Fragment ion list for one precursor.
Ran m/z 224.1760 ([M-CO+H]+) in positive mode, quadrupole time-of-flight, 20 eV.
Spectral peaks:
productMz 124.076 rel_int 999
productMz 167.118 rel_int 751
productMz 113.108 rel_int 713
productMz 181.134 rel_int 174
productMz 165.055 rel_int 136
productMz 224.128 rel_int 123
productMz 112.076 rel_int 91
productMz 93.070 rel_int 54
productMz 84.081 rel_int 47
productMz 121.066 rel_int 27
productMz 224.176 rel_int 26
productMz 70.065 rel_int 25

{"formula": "C13H21N3O2", "smiles": "CC(C)c1cnc(CN2CCCNC(=O)C2C)o1"}
